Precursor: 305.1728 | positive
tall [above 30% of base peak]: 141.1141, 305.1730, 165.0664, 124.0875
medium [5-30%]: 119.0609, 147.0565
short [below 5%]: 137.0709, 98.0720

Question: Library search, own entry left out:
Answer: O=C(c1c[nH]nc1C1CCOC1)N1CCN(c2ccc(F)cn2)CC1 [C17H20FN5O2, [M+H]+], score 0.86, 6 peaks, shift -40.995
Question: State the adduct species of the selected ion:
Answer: [M+H]+
Question: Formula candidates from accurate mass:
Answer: C14H20N6O2 (+2.5 ppm), C11H24N6O2S (-8.6 ppm), C16H29ClOS (+9.1 ppm); 23 CHNOPSFCl formulas within 10 ppm
Question: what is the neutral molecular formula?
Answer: C14H20N6O2
Question: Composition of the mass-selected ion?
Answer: C14H21N6O2+
Question: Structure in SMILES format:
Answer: CCc1nc(C(C)NC(=O)c2c[nH]nc2C2CCOC2)n[nH]1
Question: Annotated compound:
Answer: N-[1-(5-ethyl-1H-1,2,4-triazol-3-yl)ethyl]-3-(oxolan-3-yl)-1H-pyrazole-4-carboxamide
Question: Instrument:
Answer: Bruker timsTOF Pro 2
Question: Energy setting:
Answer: 20 eV
Question: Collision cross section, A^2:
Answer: 171.6
